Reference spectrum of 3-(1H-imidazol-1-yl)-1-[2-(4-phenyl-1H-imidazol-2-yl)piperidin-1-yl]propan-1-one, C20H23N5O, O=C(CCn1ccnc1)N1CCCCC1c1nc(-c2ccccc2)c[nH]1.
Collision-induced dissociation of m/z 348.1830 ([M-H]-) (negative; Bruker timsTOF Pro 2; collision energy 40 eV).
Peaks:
67.031	350
70.030	66
143.059	27
193.076	70
197.107	42
209.109	999
226.134	354
280.145	232
280.153	31
CCS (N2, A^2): 189.9
